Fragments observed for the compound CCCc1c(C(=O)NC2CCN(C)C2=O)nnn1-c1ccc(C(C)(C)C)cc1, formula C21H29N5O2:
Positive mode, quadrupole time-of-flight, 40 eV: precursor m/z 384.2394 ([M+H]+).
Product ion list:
186.0919=100, 202.1594=92, 242.1547=46, 98.0604=24, 214.1596=14, 158.0967=13, 160.1123=7, 285.1960=6, 227.1314=5, 157.0520=5, 130.0650=5, 165.1023=4, 143.0733=4, 185.1073=4, 199.1365=3, 113.0713=3, 117.0574=2, 115.0871=2, 200.1069=2, 171.1042=2.
CCS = 206.9
